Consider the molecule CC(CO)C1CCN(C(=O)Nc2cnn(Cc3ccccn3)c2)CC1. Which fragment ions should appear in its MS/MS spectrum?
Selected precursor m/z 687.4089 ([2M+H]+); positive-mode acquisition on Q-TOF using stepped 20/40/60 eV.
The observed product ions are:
144.140 (82) 201.078 (223) 344.209 (1000)
